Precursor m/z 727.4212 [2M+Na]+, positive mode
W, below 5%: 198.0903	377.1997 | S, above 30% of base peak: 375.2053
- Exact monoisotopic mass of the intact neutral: 352.2151
- What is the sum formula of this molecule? C22H28N2O2
- What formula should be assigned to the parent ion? C44H56N4NaO4+
- Which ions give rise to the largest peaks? 375.2053 C22H28N2NaO2+
- Identify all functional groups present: phenol; urea; benzene ring; piperidine
- Deduced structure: c1ccccc1CCC(C)NC(=O)N1CCC(c2ccc(O)cc2)CC1
- Instrument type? Bruker timsTOF Pro 2
- CE: 60 eV
- CCS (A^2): 271.6
